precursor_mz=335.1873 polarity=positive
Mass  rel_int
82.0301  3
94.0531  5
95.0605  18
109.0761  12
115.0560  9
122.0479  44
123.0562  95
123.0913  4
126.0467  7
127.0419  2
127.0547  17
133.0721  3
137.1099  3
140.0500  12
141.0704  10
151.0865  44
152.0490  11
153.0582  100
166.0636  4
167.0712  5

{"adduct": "[M+H]+", "formula": "C20H22N4O", "rdbe": "12", "smiles": "CCn1nc(C)c(C(=O)N2CC=C(c3ccc(C#N)cc3)CC2)c1C", "instrument": "Bruker timsTOF Pro 2", "collision_energy": "60 eV", "ccs": "195.4"}
